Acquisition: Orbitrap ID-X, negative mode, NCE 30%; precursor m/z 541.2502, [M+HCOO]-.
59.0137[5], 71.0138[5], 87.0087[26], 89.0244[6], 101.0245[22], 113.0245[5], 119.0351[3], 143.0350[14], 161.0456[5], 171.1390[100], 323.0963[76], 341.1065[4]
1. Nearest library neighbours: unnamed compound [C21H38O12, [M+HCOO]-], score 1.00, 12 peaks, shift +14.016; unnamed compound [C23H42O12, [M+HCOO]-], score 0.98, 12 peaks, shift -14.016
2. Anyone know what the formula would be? C22H40O12
3. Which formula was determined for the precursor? C23H41O14-
4. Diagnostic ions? 171.1390 = fatty acyl carboxylate 10:0, 113.0245 = hexuronic-acid or hexose ring fragment, 59.0137 = acetate or sugar cross-ring ion
5. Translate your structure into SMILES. CC(C)CCCCCCC(=O)OCC1OC(OC2OC(CO)C(O)C(O)C2O)C(O)C(O)C1O
